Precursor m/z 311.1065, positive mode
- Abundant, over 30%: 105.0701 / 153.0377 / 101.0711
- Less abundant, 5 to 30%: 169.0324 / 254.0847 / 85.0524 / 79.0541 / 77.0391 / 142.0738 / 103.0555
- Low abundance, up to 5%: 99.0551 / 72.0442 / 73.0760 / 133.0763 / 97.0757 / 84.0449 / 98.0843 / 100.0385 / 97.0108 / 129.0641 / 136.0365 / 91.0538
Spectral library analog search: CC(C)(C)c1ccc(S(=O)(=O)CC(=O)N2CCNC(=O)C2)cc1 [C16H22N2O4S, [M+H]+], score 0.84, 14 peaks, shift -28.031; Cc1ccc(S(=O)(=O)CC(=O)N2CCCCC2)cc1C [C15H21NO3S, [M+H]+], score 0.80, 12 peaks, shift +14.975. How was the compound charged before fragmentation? [M+H]+. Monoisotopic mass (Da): 310.0987. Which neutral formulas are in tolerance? C12H12F2N6O2 (+0.8 ppm), C14H18N2O4S (+1.6 ppm), C7H15F5N6S (-2.2 ppm), C19H15FO3 (-4.2 ppm), C10H20ClN4O3P (+9.9 ppm); 55 CHNOPSFCl formulas within 10 ppm. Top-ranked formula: C14H18N2O4S. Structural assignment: Cc1ccc(S(=O)(=O)CC(=O)N2CCNC(=O)C2)cc1C. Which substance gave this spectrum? 4-[2-(3,4-dimethylbenzenesulfonyl)acetyl]piperazin-2-one. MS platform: Bruker timsTOF Pro 2. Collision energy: 40 eV. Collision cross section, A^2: 171.2.
